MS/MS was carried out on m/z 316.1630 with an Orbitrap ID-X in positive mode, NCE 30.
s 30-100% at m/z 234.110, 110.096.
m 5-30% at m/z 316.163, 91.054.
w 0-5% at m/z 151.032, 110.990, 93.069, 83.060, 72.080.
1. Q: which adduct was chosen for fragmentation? [M+H]+
2. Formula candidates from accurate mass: C15H20F3N3O (-0.4 ppm), C11H26ClN3O5 (-1.2 ppm), C17H24ClF2N (-2.6 ppm); 16 CHNOPSFCl formulas within 5 ppm
3. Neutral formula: C15H20F3N3O
4. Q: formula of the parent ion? C15H21F3N3O+
5. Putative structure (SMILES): Cc1cnn(C2CC3CCC(C2)N3C(=O)CCC(F)(F)F)c1
